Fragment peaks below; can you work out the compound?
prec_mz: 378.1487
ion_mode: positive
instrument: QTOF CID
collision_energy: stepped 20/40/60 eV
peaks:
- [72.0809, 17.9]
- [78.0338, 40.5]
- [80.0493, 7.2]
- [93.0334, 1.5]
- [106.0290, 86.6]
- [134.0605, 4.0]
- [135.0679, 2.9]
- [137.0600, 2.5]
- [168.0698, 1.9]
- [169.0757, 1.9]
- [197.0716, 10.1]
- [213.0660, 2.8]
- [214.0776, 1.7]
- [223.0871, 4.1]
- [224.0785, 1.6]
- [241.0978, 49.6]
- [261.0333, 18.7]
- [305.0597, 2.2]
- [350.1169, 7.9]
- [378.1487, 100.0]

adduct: [M+H]+
formula: C18H23N3O4S
smiles: CCOc1ccc(NC(=O)c2cccnc2)cc1S(=O)(=O)N(CC)CC
